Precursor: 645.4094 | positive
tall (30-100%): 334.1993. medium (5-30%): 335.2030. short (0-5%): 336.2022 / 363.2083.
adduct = [2M+Na]+
formula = C17H29NO4
fragments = 334.1993 C17H29NNaO4+
instrument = Bruker timsTOF Pro 2
collision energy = 20 eV
ccs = 251.2
